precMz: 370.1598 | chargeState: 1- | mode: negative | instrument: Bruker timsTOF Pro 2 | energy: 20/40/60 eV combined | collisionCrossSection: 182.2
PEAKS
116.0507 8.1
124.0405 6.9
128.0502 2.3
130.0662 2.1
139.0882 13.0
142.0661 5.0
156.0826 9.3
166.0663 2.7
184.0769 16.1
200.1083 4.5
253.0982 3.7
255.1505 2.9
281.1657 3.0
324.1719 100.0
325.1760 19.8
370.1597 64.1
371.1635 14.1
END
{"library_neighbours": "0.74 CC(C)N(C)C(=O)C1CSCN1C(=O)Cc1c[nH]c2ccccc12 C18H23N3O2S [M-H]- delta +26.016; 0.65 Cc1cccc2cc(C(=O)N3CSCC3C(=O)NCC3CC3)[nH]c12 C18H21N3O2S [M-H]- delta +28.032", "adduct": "[M-H]-", "formula": "C20H25N3O2S", "fragments": "324.1719 C19H22N3O2-; 184.0769 C12H10NO-; 156.0826 C11H10N-; 139.0882 C7H11N2O-; 116.0507 C8H6N-", "groups": "amide; thioether; benzene ring; indole; pyrrolidine", "smiles": "O=C(C1CSCN1C(=O)CCCc1c[nH]c2ccccc12)N1CCCC1"}
